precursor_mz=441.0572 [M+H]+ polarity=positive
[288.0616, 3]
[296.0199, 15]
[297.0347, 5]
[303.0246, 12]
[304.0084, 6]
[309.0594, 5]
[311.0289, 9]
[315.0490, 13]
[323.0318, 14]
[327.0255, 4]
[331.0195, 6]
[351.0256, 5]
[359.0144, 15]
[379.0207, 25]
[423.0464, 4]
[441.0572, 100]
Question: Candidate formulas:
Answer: C18H12ClF3N4O4 (0.0 ppm), C13H18ClN4O9P (-0.2 ppm), C16H9ClN10O4 (+0.6 ppm), C12H18FN6O5PS2 (-0.6 ppm), C21H19ClF2O2S2 (+3.7 ppm); 184 CHNOPSFCl formulas within 5 ppm
Question: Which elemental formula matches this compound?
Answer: C18H12ClF3N4O4
Question: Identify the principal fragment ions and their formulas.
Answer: 423.0464 C18H11ClF3N4O3+; 379.0207 C16H7ClF3N4O2+; 359.0144 C16H6ClF2N4O2+; 351.0256 C15H7ClF3N4O+; 331.0195 C15H6ClF2N4O+; 315.0490 C15H6F3N4O+; 304.0084 C14H5ClF2N3O+; 296.0199 C13H6ClF3N3+
Question: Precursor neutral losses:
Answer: H2O (water) to 423.0464
Question: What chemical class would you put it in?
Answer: Quinoline carboxylic acids
Question: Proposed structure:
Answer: Nc1nc(-n2cc(C(=O)O)c(=O)c3cc(F)c(N4CC(O)C4)c(Cl)c32)c(F)cc1F
Question: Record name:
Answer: Delafloxacin
Question: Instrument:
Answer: Orbitrap ID-X
Question: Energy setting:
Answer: NCE 15/20/45/60 merged
